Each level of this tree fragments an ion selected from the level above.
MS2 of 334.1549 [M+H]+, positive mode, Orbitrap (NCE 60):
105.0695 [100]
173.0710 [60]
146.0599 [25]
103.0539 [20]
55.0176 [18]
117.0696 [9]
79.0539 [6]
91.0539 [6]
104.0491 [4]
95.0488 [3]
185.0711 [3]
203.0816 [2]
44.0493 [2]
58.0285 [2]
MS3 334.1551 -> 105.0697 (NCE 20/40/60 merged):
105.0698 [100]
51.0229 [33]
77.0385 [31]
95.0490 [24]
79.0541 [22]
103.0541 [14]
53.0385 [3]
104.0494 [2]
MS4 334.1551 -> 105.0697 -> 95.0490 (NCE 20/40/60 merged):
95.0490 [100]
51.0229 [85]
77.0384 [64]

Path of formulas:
C20H20N3O2+ -(C12H11N3O2)-> C8H9+
Provide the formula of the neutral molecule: C20H19N3O2
SMILES: c1ccccc1C(C)NC(=O)Cn1cnc(-c2ccccc2)cc1=O
